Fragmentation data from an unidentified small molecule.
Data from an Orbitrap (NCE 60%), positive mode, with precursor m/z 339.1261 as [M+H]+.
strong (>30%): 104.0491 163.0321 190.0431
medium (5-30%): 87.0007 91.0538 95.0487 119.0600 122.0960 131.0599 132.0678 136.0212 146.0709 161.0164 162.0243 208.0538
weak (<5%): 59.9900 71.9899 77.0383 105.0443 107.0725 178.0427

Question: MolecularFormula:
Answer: C18H18N4OS
Question: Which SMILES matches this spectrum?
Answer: Cc1ccc(NC(=O)CSc2ncn(-c3ccccc3)n2)c(C)c1
